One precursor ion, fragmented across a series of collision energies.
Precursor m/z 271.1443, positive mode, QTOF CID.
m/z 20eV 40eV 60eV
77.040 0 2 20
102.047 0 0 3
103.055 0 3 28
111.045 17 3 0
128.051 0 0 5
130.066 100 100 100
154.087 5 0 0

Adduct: [M+H]+
Formula: C16H18N2O2
Smiles: CN(Cc1ccc2cc[nH]c2c1)C(=O)C1C2COCC21
